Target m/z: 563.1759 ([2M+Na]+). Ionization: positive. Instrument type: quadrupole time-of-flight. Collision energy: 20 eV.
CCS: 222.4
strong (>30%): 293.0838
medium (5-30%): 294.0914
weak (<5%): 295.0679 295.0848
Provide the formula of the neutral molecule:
C14H14N4S
Q: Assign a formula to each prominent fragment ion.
293.0838 C14H14N4NaS+
